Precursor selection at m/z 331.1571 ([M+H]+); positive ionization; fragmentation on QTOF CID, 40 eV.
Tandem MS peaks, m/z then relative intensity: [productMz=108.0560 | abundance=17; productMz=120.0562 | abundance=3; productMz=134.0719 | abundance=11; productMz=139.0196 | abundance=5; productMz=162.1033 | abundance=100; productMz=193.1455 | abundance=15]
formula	C17H19FN4O2
smiles	CN(C(=O)c1cc(F)ccc1O)C1CCCN(c2cccnn2)C1
name	5-fluoro-2-hydroxy-N-methyl-N-[1-(pyridazin-3-yl)piperidin-3-yl]benzamide
